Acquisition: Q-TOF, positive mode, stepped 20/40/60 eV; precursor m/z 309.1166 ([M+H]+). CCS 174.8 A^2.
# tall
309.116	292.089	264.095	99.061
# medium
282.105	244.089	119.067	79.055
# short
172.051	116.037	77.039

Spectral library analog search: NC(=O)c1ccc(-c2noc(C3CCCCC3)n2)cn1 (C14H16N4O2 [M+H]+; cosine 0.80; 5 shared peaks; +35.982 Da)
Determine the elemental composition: C14H14F2N4O2
Calculated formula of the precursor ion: C14H15F2N4O2+
Give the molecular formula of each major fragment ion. 292.089 C14H12F2N3O2+; 264.095 C13H12F2N3O+; 119.067 C6H9F2+; 99.061 C6H8F+; 77.039 C6H5+
Give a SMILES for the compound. NC(=O)c1ccc(-c2noc(C3CCC(F)(F)CC3)n2)cn1
Library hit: 5-[5-(4,4-difluorocyclohexyl)-1,2,4-oxadiazol-3-yl]pyridine-2-carboxamide
